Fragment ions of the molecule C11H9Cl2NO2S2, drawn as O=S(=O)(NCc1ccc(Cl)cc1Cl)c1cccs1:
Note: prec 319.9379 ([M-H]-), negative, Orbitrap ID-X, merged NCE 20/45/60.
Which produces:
Dominant [> 30 %]: 64.9699 [HO2S-], 319.9378 [C11H8Cl2NO2S2-]
Intermediate [5–30 %]: 82.9957 [C4H3S-], 146.9578 [C4H3O2S2-]
Minor [≤ 5 %]: 63.9621 [O2S-], 144.9617 [C6H3Cl2-], 173.9689 [C5H4NO2S2-], 235.9341 [C7H4Cl2NO2S-]
